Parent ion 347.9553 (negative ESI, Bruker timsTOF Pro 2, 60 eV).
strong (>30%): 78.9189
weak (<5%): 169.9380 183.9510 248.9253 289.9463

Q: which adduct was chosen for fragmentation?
[M-H-H2O]-
What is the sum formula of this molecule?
C11H14BrNO6S
Q: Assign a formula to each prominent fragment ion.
78.9189 Br-
Are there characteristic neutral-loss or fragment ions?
78.9189 = bromide
Tentative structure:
COc1ccc(S(=O)(=O)NC(CCO)C(=O)O)cc1Br
Name:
(2R)-2-(3-bromo-4-methoxybenzenesulfonamido)-4-hydroxybutanoic acid
